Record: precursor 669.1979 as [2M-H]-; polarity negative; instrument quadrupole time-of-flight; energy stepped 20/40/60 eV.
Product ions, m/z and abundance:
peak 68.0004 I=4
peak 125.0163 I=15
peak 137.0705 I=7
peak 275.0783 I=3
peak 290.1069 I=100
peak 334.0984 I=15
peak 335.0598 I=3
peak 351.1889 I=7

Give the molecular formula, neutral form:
C16H18ClN3O3
IHD?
9
Which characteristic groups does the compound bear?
carboxylic acid, tertiary amine, benzene ring, piperidine, aryl chloride
2D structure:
Cc1noc(C2CCCN(C(C(=O)O)c3cccc(Cl)c3)C2)n1
Proper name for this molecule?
2-(3-chlorophenyl)-2-[3-(3-methyl-1,2,4-oxadiazol-5-yl)piperidin-1-yl]acetic acid
